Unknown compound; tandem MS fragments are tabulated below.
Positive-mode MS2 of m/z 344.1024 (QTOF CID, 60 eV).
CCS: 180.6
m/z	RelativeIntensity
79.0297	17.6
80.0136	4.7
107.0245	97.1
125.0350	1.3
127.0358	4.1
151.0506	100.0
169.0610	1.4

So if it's [M+H]+, the molecule itself is 344.1024 - 1.0073 = 343.0951 Da.
Taking C15H13F4N3O2 from the 86 candidates at 10 ppm (+2.1 ppm error, RDBE 9).
With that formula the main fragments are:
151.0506 C7H7N2O2+, loss of C8H7F4N
127.0358 C7H5F2+, loss of C8H9F2N3O2
107.0245 C5H3N2O+, loss of C10H11F4NO
80.0136 C4H2NO+, loss of C11H12F4N2O
Fragmentation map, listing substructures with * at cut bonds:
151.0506 *C(=O)c1cn2c(n1)COCC2
127.0358 *C(*)c1cc(F)ccc1F
The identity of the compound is O=C(NC(c1cc(F)ccc1F)C(F)F)c1cn2c(n1)COCC2, formula C15H13F4N3O2.
